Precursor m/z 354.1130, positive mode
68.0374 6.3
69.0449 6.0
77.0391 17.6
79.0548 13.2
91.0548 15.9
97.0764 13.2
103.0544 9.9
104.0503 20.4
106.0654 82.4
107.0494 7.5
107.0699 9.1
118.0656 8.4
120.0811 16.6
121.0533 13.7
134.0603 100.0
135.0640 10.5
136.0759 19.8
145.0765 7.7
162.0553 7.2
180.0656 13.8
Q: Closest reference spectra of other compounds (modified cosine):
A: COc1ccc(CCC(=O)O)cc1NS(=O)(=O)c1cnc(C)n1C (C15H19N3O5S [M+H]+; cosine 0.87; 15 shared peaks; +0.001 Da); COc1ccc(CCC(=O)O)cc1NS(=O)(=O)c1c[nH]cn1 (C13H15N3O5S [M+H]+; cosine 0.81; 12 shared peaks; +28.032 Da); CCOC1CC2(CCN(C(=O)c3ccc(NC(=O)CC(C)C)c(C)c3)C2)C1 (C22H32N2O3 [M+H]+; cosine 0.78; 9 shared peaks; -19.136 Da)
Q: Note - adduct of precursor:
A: [M+H]+
Q: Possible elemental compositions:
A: C17H21Cl2N3O (-1.3 ppm), C15H19N3O5S (+3.3 ppm), C8H19F4N7S2 (-6.3 ppm), C20H19NO3S (-8.0 ppm), C15H22ClF2NO2S (+8.3 ppm); 89 CHNOPSFCl formulas within 10 ppm
Q: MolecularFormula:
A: C15H19N3O5S
Q: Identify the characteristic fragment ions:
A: 91.0548 = benzyl/tropylium, 77.0391 = phenyl
Q: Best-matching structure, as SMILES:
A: CCn1cncc1S(=O)(=O)Nc1cc(CCC(=O)O)ccc1OC
Q: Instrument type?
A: Bruker timsTOF Pro 2
Q: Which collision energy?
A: 60 eV
Q: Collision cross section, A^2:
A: 173.2
